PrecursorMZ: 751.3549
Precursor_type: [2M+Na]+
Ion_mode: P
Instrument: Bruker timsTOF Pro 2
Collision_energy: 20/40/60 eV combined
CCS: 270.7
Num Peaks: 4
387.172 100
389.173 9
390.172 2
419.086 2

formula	C19H28N2O3S
